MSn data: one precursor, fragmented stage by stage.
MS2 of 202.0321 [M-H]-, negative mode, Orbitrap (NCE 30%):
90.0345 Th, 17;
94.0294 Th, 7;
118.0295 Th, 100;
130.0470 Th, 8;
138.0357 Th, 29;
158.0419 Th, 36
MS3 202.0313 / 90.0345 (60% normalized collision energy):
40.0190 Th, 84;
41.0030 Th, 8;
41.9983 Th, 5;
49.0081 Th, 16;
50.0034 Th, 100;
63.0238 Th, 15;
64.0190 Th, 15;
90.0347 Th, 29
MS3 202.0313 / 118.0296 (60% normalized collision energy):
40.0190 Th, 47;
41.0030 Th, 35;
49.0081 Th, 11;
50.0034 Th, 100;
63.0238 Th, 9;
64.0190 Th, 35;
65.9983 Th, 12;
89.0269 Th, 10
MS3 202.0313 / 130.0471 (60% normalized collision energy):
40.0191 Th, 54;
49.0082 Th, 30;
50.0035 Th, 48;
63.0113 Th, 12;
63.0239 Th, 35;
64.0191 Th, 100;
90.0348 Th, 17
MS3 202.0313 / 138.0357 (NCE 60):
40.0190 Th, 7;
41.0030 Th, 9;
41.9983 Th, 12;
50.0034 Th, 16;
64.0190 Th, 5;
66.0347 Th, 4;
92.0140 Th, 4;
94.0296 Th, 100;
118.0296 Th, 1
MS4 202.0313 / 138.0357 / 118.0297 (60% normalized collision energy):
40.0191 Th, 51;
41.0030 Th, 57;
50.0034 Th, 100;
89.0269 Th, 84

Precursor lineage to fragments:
C8H6F2NO3-, minus C2H2F2O3 gives C6H4N-
C8H6F2NO3-, minus CH2F2O2 gives C7H4NO-
C8H6F2NO3-, minus C2O3 gives C6H6F2N-
C8H6F2NO3-, minus CHFO2 gives C7H5FNO-, minus FH gives C7H4NO-
FORMULA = C8H7F2NO3
SMILES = O=C(O)c1ccn(CC(F)F)c(=O)c1
NAME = 1-(2,2-difluoroethyl)-2-oxo-1,2-dihydropyridine-4-carboxylic acid
